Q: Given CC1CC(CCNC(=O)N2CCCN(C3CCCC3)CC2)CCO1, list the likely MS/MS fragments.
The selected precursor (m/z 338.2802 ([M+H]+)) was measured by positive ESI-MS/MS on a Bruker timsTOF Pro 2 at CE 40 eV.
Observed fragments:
ABUNDANT	169.170
LESS ABUNDANT	101.108	167.119
LOW ABUNDANCE	141.139	126.128	167.155	99.055	112.112	98.097	84.081
